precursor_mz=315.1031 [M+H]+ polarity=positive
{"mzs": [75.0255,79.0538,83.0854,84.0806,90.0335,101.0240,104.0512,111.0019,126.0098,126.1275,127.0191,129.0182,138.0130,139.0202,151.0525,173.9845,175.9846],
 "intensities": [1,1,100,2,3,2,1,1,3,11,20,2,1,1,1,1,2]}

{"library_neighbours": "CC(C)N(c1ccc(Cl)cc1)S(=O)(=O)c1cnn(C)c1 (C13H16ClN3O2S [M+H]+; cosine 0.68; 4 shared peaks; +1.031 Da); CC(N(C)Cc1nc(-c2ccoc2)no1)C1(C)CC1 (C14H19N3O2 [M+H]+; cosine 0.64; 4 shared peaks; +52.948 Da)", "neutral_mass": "314.0953", "formula": "C15H20Cl2N2O", "precursor_ion": "C15H21Cl2N2O+", "fragments": "126.1275 C8H16N+; 83.0854 C6H11+", "name": "2-[cyclohexyl(methyl)amino]-N-(2,5-dichlorophenyl)acetamide", "smiles": "CN(CC(=O)Nc1cc(Cl)ccc1Cl)C1CCCCC1", "instrument": "Bruker timsTOF Pro 2", "collision_energy": "60 eV", "ccs": "178.0"}
